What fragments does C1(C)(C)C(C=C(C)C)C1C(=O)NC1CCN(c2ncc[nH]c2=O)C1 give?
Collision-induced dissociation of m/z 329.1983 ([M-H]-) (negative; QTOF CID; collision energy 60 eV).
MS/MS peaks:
strong [above 30% of base peak] at m/z 109.028, 162.067 [C8H8N3O-], 179.094 [C8H11N4O-].
medium [5-30%] at m/z 81.033 [C5H5O-], 82.017, 83.025, 110.036 [C4H4N3O-], 122.035 [C5H4N3O-], 124.051 [C5H6N3O-], 136.051 [C6H6N3O-], 160.051 [C8H6N3O-].
CCS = 185.7
